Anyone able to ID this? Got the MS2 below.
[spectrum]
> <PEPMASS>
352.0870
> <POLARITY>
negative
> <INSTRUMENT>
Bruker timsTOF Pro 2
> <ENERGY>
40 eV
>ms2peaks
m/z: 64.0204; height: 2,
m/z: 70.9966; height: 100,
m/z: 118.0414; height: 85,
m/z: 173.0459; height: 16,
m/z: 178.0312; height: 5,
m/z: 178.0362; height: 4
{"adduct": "[M-H]-", "precursor_ion": "C17H14N5O2S-", "formula": "C17H15N5O2S", "rdbe": "13", "groups": "amide, pyridine, furan, thiazole", "smiles": "Cc1ccc(-c2nc(C)c(C(=O)NCc3nnc4ccccn34)s2)o1", "name": "4-methyl-2-(5-methylfuran-2-yl)-N-({[1,2,4]triazolo[4,3-a]pyridin-3-yl}methyl)-1,3-thiazole-5-carboxamide"}
